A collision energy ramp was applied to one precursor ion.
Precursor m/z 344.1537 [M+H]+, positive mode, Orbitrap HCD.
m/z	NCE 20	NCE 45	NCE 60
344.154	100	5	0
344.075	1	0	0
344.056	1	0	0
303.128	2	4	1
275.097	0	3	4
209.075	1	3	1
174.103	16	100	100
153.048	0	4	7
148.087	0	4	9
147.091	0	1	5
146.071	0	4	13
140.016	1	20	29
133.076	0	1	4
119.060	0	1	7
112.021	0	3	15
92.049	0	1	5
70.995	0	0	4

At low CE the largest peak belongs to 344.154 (C17H22N5OS+); by high CE, 174.103 (C10H12N3+) is largest.
Question: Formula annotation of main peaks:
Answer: 174.103 C10H12N3+, 146.071 C8H8N3+, 140.016 C6H6NOS+, 112.021 C5H6NS+
Question: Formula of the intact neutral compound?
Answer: C17H21N5OS
Question: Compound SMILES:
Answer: Cc1nc(C)c(C(=O)N(C)C2CN(c3cc4c(nn3)CCC4)C2)s1
